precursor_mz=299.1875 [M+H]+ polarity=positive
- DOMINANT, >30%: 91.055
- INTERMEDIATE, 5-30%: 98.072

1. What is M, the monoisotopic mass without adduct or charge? 298.1794
2. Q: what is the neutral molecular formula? C17H22N4O
3. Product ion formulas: 98.072 C4H8N3+; 91.055 C7H7+
4. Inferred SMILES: CCC(C(=O)N1CC(n2nc(C)nc2C)C1)c1ccccc1
5. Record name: 1-[3-(3,5-dimethyl-1H-1,2,4-triazol-1-yl)azetidin-1-yl]-2-phenylbutan-1-one
6. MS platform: Bruker timsTOF Pro 2
7. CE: 60 eV
8. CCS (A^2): 175.2
